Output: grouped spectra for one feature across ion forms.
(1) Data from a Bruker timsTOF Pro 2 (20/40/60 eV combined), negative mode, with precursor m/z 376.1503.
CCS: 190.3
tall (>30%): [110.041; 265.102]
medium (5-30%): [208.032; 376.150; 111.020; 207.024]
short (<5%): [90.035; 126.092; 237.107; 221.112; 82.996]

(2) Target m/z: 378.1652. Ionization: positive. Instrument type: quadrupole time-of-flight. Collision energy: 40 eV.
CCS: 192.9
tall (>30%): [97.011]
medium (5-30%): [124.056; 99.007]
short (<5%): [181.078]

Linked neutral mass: 377.1576 from 376.1503 as [M-H]-, 377.1579 from 378.1652 as [M+H]+
Question: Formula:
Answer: C19H24FN3O2S
Question: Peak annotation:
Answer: from the [M+H]+ precursor, 181.078 C9H10FN2O+; 124.056 C7H7FN+; 97.011 C5H5S+
Question: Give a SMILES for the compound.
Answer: CC(C)(C)N(CC(=O)NCc1cccs1)CC(=O)Nc1ccc(F)cc1
